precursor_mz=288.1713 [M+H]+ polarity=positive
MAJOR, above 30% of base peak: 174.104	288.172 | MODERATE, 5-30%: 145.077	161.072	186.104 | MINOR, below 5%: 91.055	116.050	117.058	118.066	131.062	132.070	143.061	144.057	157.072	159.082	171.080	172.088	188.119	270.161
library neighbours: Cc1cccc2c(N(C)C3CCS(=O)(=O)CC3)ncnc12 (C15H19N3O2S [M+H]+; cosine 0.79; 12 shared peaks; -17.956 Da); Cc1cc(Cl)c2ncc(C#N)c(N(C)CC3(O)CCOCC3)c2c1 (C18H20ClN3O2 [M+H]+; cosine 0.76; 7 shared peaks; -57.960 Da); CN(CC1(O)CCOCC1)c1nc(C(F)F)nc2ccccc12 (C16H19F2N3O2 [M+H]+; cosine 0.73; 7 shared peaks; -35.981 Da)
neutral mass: 287.1634
candidate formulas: C16H21N3O2 (+2.3 ppm), C13H25ClF3N (+4.4 ppm), C11H22ClN7 (+5.2 ppm); 14 CHNOPSFCl formulas within 10 ppm
formula: C16H21N3O2
precursor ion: C16H22N3O2+
fragments: 186.104 C11H12N3+; 174.104 C10H12N3+; 145.077 C9H9N2+
groups: alcohol, benzene ring, pyrimidine
smiles: Cc1ccc2ncnc(N(C)CC3(O)CCOCC3)c2c1
instrument: Bruker timsTOF Pro 2
collision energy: stepped 20/40/60 eV
ccs: 169.2
